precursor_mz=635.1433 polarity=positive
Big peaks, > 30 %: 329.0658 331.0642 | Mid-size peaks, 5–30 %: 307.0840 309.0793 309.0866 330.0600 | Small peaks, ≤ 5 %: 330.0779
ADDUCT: [2M+Na]+
FORMULA: C15H15ClN2O3
INSTRUMENT: Bruker timsTOF Pro 2
COLLISION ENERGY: 20 eV
CCS: 219.5
